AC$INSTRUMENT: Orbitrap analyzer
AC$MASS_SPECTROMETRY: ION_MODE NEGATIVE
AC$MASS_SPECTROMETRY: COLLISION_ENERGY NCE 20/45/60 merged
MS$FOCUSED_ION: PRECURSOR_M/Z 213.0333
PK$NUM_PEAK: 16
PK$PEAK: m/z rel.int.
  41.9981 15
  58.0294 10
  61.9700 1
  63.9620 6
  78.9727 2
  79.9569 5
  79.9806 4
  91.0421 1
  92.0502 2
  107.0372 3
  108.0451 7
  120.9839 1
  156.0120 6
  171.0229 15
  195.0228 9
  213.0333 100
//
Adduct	[M-H]-
Formula	C8H10N2O3S
Name	sulfacetamide
Smiles	CC(=O)NS(=O)(=O)c1ccc(N)cc1
